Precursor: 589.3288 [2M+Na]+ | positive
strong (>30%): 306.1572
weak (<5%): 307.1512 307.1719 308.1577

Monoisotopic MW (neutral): 283.1685
What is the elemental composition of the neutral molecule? C17H21N3O
What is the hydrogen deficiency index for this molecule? 9
Instrument: Bruker timsTOF Pro 2
Energy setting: 20 eV
Collision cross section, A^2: 235.6
